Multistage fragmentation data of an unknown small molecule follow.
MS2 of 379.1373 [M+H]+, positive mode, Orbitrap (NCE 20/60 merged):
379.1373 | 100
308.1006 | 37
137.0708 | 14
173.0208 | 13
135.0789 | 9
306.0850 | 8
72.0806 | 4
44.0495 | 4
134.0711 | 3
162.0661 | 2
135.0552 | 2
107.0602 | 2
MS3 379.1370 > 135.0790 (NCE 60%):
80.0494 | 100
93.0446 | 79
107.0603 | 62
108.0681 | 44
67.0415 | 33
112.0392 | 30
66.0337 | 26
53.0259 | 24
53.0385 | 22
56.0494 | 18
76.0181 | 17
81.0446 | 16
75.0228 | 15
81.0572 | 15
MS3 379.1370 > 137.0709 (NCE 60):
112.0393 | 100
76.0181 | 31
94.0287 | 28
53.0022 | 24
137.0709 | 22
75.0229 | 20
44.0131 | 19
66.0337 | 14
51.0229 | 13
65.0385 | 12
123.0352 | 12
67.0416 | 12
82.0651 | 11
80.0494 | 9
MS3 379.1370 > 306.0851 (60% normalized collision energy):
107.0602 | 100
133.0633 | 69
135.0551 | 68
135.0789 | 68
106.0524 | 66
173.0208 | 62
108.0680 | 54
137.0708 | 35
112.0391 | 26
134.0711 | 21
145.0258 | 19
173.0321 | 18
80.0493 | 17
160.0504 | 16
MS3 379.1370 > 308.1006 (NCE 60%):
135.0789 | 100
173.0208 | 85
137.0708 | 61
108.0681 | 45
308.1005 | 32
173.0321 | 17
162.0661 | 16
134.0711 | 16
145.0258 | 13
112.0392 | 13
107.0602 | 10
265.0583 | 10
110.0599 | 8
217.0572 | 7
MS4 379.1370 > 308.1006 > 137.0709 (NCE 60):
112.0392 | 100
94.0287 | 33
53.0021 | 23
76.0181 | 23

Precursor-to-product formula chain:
C18H18F3N4O2+ -(C11H9F3NO2)-> C7H9N3+
C18H18F3N4O2+ -(C3H7NO)-> C15H11F3N3O+
C18H18F3N4O2+ -(C3H5NO)-> C15H13F3N3O+
What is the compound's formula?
C18H17F3N4O2
Report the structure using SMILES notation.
CCN1CCN(c2ccc(NC(=O)c3ccc(C(F)(F)F)cc3)cn2)C1=O
Best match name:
N-[6-(3-ethyl-2-oxoimidazolidin-1-yl)pyridin-3-yl]-4-(trifluoromethyl)benzamide
